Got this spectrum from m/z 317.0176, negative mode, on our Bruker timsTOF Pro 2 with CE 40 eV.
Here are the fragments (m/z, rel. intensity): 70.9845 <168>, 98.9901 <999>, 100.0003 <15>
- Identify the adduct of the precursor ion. [M-H]-
- Which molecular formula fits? C13H10N4O2S2
- PRECURSOR_FORMULA: C13H9N4O2S2-
- SMILES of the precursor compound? c1(-c2nc(CSc3nnc[nH]3)cs2)ccc2c(c1)OCO2
